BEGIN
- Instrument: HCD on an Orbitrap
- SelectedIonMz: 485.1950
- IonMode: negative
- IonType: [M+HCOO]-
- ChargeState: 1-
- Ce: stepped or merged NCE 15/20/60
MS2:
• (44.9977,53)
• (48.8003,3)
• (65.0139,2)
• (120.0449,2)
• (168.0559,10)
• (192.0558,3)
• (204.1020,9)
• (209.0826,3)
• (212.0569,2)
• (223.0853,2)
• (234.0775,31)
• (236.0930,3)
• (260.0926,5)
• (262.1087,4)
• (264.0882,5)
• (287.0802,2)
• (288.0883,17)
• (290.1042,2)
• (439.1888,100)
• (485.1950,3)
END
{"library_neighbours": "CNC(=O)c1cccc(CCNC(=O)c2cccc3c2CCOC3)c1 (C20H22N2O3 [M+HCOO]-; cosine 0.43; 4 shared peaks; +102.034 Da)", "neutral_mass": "440.1961", "candidate_formulas": "C14H29FN8O5S (+0.5 ppm), C25H24N6O2 (+1.6 ppm), C13H28N8O9 (-2.6 ppm), C17H34ClN4O5P (+2.9 ppm), C14H32ClF3N6O2S (+4.5 ppm); 83 CHNOPSFCl formulas within 5 ppm", "formula": "C25H24N6O2", "smiles": "CCOc1cccc(CNC(=O)CCc2nnc3c4cc(-c5ccccc5)nn4ccn23)c1"}
